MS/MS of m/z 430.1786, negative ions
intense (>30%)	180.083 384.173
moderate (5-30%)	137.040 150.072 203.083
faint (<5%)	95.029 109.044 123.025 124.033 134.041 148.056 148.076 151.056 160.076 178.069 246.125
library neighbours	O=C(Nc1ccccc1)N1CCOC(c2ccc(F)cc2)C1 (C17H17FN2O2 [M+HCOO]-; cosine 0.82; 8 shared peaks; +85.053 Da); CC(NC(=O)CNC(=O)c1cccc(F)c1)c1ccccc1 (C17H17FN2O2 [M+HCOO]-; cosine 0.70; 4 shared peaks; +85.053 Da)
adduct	[M+HCOO]-
formula	C21H24FN3O3
fragments	384.173 C21H23FN3O3-, 203.083 C11H11N2O2-, 180.083 C10H11FNO-, 150.072 C9H9FN-, 137.040 C8H6FO-
smiles	c1c(F)cccc1C1CN(C(=O)NCc2ccnc(OCC3CC3)c2)CCO1
instrument	Bruker timsTOF Pro 2
collision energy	stepped 20/40/60 eV
ccs	207.6
